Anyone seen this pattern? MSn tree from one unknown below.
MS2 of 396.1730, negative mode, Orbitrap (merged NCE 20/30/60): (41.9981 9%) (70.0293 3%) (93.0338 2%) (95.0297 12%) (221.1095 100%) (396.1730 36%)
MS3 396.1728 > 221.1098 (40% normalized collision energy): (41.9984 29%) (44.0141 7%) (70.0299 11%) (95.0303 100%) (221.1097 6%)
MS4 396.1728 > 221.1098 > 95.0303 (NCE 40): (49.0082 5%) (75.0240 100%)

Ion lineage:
C22H23FN3O3- -(C10H9NO2)-> C12H14FN2O- -(C6H10N2O)-> C6H4F-
1. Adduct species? [M-H]-
2. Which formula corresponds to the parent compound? C22H24FN3O3
3. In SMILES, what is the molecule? O=C(NC1CCN(C(=O)C2NCCOc3ccccc32)CC1)c1ccc(F)cc1
4. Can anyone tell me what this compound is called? 4-fluoro-N-[1-(2,3,4,5-tetrahydro-1,4-benzoxazepine-5-carbonyl)piperidin-4-yl]benzamide
